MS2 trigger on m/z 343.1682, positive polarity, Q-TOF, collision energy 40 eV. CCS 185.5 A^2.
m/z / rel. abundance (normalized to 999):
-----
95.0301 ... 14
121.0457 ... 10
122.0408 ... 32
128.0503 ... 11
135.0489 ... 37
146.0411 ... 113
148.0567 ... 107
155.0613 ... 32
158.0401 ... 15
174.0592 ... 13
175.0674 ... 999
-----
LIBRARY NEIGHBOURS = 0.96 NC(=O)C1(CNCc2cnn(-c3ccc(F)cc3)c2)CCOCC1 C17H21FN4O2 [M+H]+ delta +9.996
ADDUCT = [M+H]+
CANDIDATE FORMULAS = C17H19FN6O (+1.4 ppm), C16H32ClFS2 (-2.6 ppm), C14H25F3N2O2S (+6.0 ppm), C11H24ClFN6O3 (+7.8 ppm), C19H22N2O4 (+8.7 ppm); 55 CHNOPSFCl formulas within 10 ppm
FORMULA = C17H19FN6O
PRECURSOR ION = C17H20FN6O+
FRAGMENTS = 175.0674 C10H8FN2+, 146.0411 C9H5FN+
SMILES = COC1CN(Cc2cnn(-c3ccc(F)cc3)c2)CC1c1c[nH]nn1
NAME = 4-[(3S,4S)-1-{[1-(4-fluorophenyl)-1H-pyrazol-4-yl]methyl}-4-methoxypyrrolidin-3-yl]-1H-1,2,3-triazole
